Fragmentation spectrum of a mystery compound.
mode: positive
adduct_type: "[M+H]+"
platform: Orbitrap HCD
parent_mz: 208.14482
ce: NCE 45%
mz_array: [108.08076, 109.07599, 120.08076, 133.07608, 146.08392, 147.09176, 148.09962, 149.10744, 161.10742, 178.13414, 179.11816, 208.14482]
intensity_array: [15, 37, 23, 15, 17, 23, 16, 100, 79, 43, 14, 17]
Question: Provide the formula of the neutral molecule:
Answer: C11H17N3O
Question: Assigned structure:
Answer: Cn1cnc2c1CCNC21CCOCC1
